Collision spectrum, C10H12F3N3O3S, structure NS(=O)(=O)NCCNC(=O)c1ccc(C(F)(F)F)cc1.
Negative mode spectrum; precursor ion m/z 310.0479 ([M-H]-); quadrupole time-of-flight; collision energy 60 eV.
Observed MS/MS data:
+++ above 30% of base peak: [77.9659 145.0268]
++ 5-30%: [79.9564 63.9623 211.0484]
+ below 5%: [80.9673 94.9946]
